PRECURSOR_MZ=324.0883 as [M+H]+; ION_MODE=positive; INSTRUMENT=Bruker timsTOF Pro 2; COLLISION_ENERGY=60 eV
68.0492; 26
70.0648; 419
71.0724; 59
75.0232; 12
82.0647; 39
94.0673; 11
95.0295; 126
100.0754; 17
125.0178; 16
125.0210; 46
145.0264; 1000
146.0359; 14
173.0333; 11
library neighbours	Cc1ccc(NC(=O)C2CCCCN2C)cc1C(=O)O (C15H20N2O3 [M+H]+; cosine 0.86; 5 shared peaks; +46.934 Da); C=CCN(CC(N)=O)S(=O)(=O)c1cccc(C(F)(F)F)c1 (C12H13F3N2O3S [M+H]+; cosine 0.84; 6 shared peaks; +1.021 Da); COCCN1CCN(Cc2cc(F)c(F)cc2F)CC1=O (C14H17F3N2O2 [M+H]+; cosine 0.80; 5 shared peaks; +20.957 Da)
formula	C13H16F3NO3S
fragments	145.0264 C7H4F3+; 71.0724 C4H9N+; 70.0648 C4H8N+
groups	sulfonamide, benzene ring, morpholine, trifluoromethyl
smiles	CC1CN(S(=O)(=O)c2ccc(C(F)(F)F)cc2)CC(C)O1
